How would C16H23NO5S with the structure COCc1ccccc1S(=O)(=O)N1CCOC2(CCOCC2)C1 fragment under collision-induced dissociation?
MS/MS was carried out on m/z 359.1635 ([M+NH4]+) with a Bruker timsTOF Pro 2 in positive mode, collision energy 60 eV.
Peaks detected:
(77.0389;495) "C6H5+"
(103.0541;305) "C8H7+"
(105.0337;999) "C7H5O+"
(129.0702;578)
(130.0655;231)
(143.0738;259)
(158.0964;271)
(186.0919;532)
Ion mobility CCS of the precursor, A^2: 190.4
